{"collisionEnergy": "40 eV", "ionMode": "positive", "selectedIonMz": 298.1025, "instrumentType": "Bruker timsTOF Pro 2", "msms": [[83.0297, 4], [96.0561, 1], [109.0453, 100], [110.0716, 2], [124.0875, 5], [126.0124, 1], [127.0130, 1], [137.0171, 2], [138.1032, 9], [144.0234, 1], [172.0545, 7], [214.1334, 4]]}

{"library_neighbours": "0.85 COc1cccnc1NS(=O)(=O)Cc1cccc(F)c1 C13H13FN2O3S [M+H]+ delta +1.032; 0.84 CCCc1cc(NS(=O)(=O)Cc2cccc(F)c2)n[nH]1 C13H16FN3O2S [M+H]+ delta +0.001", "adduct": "[M+H]+", "formula": "C13H16FN3O2S", "smiles": "CCc1[nH]nc(NS(=O)(=O)Cc2ccc(F)cc2)c1C"}
